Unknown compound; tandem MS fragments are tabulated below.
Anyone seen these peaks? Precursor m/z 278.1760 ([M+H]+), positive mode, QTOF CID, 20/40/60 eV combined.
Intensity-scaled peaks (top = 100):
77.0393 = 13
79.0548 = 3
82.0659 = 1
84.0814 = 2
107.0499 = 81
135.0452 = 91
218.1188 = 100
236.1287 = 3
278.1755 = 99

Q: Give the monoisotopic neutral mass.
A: 277.1678
Q: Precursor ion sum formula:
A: C16H24NO3+
Q: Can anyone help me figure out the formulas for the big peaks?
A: 236.1287 C13H18NO3+, 218.1188 C13H16NO2+, 135.0452 C8H7O2+, 107.0499 C7H7O+, 77.0393 C6H5+
Q: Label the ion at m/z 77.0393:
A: C6H5+
Q: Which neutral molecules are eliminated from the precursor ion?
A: C3H6 (propene) to 236.1287
Q: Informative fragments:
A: 77.0393 = phenyl
Q: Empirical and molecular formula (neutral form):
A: C16H23NO3
Q: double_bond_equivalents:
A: 6
Q: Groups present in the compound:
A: carboxylic acid; tertiary amine; benzene ring; piperidine
Q: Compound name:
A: 4-{[3-(propan-2-yloxy)piperidin-1-yl]methyl}benzoic acid
Q: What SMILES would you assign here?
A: CC(C)OC1CCCN(Cc2ccc(C(=O)O)cc2)C1
